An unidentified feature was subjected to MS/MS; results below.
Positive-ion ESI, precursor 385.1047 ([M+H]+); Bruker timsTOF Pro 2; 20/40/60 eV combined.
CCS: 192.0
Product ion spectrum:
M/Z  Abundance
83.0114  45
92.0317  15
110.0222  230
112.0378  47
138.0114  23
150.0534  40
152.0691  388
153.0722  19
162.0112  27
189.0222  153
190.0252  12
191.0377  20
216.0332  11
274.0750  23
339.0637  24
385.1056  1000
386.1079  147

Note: [M+H]+ assumed; M = 385.1047 - 1.0073 = 384.0974 Da.
176 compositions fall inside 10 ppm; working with C17H16ClF3N4O (+2.5 ppm; RDBE 10).
Going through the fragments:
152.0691 C6H9F3N+, loss of C11H8ClN3O
150.0534 C6H7F3N+, loss of C11H10ClN3O
112.0378 C3H5F3N+, loss of C14H12ClN3O
110.0222 C3H3F3N+, loss of C14H14ClN3O
83.0114 C2H2F3+, loss of C15H15ClN4O
Matched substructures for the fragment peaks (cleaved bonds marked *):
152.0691 *C1CCN(CC(F)(F)F)C1
150.0534 *C1CCN(CC(F)(F)F)C1
83.0114 *CC(F)(F)F
Thus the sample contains 2-(4-chlorophenyl)-N-[1-(2,2,2-trifluoroethyl)pyrrolidin-3-yl]pyrimidine-4-carboxamide (C17H16ClF3N4O), drawn as O=C(NC1CCN(CC(F)(F)F)C1)c1ccnc(-c2ccc(Cl)cc2)n1.
